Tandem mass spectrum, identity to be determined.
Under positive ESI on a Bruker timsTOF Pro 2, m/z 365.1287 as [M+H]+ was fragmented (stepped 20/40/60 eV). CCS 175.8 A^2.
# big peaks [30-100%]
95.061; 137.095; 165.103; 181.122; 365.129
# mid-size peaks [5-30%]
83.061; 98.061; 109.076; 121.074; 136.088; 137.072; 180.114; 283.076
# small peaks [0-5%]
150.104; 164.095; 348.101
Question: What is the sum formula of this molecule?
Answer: C16H20N4O4S
Question: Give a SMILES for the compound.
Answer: Cn1cc(C2OCCCC2NS(=O)(=O)c2cccc(C(N)=O)c2)cn1
Question: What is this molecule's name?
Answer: 3-{[(2R,3S)-2-(1-methyl-1H-pyrazol-4-yl)oxan-3-yl]sulfamoyl}benzamide
